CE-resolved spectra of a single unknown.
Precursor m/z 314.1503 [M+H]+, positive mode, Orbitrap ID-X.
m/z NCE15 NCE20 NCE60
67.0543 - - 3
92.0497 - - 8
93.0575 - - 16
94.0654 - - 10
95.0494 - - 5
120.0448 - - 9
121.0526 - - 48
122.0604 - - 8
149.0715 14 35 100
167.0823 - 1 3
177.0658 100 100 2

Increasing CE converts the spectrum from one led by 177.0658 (C9H9N2O2+) to one led by 149.0715 (C8H9N2O+).
Q: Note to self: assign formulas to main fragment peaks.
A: 177.0658 C9H9N2O2+, 149.0715 C8H9N2O+, 121.0526 C7H7NO+, 94.0654 C6H8N+, 93.0575 C6H7N+
Q: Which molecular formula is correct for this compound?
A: C17H19N3O3
Q: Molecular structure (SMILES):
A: C(C)Oc1ccccc1NC(=O)Cn1nc(C2CC2)ccc1=O
